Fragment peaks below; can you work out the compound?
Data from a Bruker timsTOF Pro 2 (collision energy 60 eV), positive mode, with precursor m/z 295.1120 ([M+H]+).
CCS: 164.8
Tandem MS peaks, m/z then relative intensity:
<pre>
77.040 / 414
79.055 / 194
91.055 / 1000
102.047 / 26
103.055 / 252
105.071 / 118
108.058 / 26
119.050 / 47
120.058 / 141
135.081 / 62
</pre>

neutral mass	294.1038
precursor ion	C14H19N2O3S+
fragments	135.081 C9H11O+, 120.058 C8H8O+, 119.050 C8H7O+, 105.071 C8H9+, 103.055 C8H7+, 91.055 C7H7+, 77.040 C6H5+
diagnostic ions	77.040 = phenyl
formula	C14H18N2O3S
rdbe	7
groups	methoxy; benzene ring; pyrazole
smiles	COc1cc(C)c(S(=O)(=O)n2nc(C)cc2C)cc1C
